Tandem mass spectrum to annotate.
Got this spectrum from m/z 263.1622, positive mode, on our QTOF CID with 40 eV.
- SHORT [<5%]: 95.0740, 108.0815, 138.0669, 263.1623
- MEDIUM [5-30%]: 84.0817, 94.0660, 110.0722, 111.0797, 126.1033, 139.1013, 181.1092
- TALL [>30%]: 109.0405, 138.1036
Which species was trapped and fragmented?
[M+H]+
MolecularFormula:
C12H18N6O
Output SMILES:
CC(C)c1nnc(CNC(=O)c2ccnn2C)n1C
